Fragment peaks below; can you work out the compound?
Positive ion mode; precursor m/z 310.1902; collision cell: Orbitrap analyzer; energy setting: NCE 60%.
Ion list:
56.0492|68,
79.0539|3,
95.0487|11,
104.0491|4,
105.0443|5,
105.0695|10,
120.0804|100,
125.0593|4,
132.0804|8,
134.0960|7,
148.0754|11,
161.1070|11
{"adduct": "[M+H]+", "formula": "C19H23N3O", "smiles": "COc1ccc(C(C)=NN2CCN(c3ccccc3)CC2)cc1", "name": "N-(1-(4-METHOXYPHENYL)ETHYLIDENE)-4-PHENYL-1-PIPERAZINAMINE"}
